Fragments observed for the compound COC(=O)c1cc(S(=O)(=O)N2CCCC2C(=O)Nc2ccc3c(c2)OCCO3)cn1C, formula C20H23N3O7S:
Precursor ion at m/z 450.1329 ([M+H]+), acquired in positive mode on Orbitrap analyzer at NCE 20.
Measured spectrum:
# Big peaks [>30%]
271.0748
# Mid-size peaks [5-30%]
70.0648, 202.0169
# Small peaks [<5%]
450.1330
